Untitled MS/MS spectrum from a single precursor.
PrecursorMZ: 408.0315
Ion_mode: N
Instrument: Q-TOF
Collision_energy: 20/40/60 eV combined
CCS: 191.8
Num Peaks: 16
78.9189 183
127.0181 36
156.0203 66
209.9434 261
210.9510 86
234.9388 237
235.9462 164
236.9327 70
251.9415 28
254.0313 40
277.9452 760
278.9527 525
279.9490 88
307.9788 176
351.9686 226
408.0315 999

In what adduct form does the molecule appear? [M-H]-
State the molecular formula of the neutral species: C15H16BrN5O4
Q: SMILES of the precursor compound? CC(C)(C)OC(=O)NCc1noc(-c2cc(Br)cc3[nH]c(=O)[nH]c23)n1
Annotated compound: tert-butyl N-{[5-(6-bromo-2-oxo-2,3-dihydro-1H-1,3-benzodiazol-4-yl)-1,2,4-oxadiazol-3-yl]methyl}carbamate
